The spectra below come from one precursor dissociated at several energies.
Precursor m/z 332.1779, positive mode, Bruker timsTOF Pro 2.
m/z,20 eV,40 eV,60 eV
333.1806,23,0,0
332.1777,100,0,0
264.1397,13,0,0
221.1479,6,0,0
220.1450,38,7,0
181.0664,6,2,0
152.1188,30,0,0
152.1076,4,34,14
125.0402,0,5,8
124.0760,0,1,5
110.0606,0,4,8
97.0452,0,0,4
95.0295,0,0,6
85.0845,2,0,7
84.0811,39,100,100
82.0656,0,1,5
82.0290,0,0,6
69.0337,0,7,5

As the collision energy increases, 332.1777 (C18H23FN3O2+) gives way to 84.0811 (C5H10N+) as the dominant ion.
{"adduct": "[M+H]+", "fragments": "264.1397 C15H19FNO2+; 220.1450 C12H18N3O+; 152.1188 C8H14N3+; 84.0811 C5H10N+", "formula": "C18H22FN3O2", "smiles": "O=C(CCCOc1ccc(F)cc1)N1CCCC(n2cccn2)C1"}
